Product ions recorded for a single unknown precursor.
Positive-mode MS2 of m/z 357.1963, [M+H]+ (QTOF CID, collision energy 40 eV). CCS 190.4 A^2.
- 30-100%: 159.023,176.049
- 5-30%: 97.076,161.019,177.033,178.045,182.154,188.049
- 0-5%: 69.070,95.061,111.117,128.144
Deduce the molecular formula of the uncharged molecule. C16H28N4O3S. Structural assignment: Cc1nc(S(=O)(=O)NCCC(=O)NCCC2CCCCC2)cn1C.
